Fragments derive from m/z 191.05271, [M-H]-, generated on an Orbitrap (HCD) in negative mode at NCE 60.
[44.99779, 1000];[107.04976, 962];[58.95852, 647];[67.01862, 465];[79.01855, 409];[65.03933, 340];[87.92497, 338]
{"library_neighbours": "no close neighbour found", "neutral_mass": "192.0598", "candidate_formulas": "C8H10F2O3 (+1.0 ppm), C11H12OS (-4.7 ppm)", "formula": "C8H10F2O3", "fragments": "107.04976 C7H7O-, 67.01862 C4H3O-, 44.99779 CHO2-", "groups": "carboxylic acid", "smiles": "CC1(C(=O)O)CCOC12CC2(F)F"}
